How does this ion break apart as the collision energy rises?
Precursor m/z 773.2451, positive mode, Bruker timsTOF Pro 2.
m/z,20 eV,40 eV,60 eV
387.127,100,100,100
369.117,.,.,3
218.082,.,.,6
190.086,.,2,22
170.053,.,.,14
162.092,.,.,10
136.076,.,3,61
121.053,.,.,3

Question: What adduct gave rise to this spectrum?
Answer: [2M+H]+
Question: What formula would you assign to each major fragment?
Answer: 387.127 C19H17F2N4O3+, 190.086 C11H12NO2+, 170.053 C7H6F2N3+, 136.076 C8H10NO+
Question: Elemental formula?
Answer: C19H16F2N4O3
Question: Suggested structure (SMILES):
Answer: C1C(c2nc(-c3ccc(C(F)F)nc3)no2)CC(=O)N1c1ccccc1OC
